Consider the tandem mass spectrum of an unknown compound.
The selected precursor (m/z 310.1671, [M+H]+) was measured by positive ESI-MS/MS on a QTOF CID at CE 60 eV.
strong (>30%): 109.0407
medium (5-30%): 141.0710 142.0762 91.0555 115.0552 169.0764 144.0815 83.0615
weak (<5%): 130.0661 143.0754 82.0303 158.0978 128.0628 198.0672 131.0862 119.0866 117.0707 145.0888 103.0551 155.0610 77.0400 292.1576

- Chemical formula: C17H19N5O
- Tentative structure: Cc1cc(C)c(-c2cc(NC(=O)c3cnn(C)c3)[nH]n2)cc1C
- Identity: 1-methyl-N-[3-(2,4,5-trimethylphenyl)-1H-pyrazol-5-yl]-1H-pyrazole-4-carboxamide
